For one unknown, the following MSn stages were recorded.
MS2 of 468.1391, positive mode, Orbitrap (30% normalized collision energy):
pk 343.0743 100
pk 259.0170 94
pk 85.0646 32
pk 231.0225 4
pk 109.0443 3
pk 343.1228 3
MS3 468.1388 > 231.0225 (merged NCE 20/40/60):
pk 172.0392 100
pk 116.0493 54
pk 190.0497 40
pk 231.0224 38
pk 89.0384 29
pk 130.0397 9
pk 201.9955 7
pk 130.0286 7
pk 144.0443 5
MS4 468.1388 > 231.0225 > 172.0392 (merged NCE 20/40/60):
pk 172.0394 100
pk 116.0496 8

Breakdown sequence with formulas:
C24H23FN3O4S+ -(C13H16FNO2)-> C11H7N2O2S+ -(CHNS)-> C10H6NO2+
Ionization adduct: [M+H]+
Give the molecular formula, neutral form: C24H22FN3O4S
Structure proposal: O=C(CSc1nc2c(oc3ccccc32)c(=O)n1CC1CCCO1)NCc1ccc(F)cc1
